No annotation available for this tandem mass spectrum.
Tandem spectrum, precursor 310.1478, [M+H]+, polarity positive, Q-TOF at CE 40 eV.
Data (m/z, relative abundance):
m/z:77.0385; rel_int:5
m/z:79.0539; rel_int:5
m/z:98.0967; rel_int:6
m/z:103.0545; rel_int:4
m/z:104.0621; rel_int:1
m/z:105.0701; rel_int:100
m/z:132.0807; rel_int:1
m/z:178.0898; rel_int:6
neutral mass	309.1399
precursor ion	C16H24NO3S+
diagnostic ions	77.0385 = phenyl
formula	C16H23NO3S
rdbe	6
smiles	CCCN(C(=O)Cc1ccccc1C)C1CCS(=O)(=O)C1
